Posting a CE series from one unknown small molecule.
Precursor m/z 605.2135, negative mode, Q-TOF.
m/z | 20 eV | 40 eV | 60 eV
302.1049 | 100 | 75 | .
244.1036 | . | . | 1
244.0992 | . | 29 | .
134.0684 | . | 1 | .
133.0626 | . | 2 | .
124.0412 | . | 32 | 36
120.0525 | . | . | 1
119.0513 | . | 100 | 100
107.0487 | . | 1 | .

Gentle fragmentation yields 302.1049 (C16H16NO5-) as the main ion, while stronger fragmentation makes 119.0513 (C8H7O-) the main ion.
{"adduct": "[2M-H]-", "fragments": "302.1049 C16H16NO5-; 244.0992 C14H14NO3-; 124.0412 C6H6NO2-; 119.0513 C8H7O-", "formula": "C16H17NO5", "smiles": "C(C)(NC(=O)c1coc(C)c1)c1ccc(OCC(=O)O)cc1", "name": "2-(4-{1-[(5-methylfuran-3-yl)formamido]ethyl}phenoxy)acetic acid"}
